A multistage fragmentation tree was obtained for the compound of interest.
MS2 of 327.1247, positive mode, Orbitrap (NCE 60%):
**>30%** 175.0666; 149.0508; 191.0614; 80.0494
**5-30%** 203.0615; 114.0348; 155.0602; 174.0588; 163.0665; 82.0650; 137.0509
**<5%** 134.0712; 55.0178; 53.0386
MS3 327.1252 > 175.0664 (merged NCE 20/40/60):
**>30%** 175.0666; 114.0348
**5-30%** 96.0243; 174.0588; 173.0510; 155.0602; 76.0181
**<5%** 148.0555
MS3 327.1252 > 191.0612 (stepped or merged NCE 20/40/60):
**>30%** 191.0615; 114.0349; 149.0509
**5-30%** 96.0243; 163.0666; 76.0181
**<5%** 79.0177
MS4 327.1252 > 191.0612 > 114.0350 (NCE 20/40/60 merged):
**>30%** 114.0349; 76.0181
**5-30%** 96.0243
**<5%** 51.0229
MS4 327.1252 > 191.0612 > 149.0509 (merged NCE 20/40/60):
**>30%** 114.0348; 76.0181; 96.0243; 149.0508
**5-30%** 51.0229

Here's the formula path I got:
C17H16FN4O2+ -(C7H8N2O2)-> C10H8FN2+
C17H16FN4O2+ -(C7H8N2O)-> C10H8FN2O+ -(C2H2O)-> C8H6FN2+
adduct: [M+H]+
formula: C17H15FN4O2
smiles: O=C(Cn1cccc1)N1CCc2nc3ccc(F)cn3c(=O)c2C1
